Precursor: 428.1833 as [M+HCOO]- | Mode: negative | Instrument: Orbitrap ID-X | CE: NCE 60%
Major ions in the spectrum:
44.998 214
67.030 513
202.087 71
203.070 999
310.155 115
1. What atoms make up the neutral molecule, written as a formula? C21H25N3O4
2. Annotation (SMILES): CCCc1cc(=O)oc2cc(OC(C)C(=O)NCCCn3ccnc3)ccc12
3. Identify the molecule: N-[3-(1H-imidazol-1-yl)propyl]-2-[(2-oxo-4-propyl-2H-chromen-7-yl)oxy]propanamide
